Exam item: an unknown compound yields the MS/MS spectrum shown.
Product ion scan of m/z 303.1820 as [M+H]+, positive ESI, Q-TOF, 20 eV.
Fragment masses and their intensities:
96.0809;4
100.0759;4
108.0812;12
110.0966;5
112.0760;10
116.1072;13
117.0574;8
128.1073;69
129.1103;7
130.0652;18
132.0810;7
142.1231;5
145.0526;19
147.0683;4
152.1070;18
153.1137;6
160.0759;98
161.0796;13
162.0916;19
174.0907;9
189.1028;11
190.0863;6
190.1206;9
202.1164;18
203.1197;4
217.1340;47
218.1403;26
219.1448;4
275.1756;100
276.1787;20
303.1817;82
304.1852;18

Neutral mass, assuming [M+H]+: 303.1820 - 1.0073 = 302.1747 Da.
Searched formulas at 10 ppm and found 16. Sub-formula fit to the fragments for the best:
C16H22N4O2 +1.5 ppm, 80%
C11H23ClN8 +4.3 ppm, 53%
C9H19FN10O +6.6 ppm, 66%
C16H22N4O2 is favoured by the fragmentation data (+1.5 ppm; RDBE 8).
Major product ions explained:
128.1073 C7H14NO+, loss of C9H9N3O
116.1072 C6H14NO+, loss of C10H9N3O
112.0760 C6H10NO+, loss of C10H13N3O
110.0966 C7H12N+, loss of C9H11N3O2
108.0812 C7H10N+, loss of C9H13N3O2
Fragment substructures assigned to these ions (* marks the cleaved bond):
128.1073 *CN1CC(C)OC(C)C1
116.1072 *N1CC(C)OC(C)C1
112.0760 *N1CC(C)OC(C)C1
Our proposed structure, COc1cccc(-n2cc(CN3CC(C)OC(C)C3)nn2)c1, matches the formula C16H22N4O2.
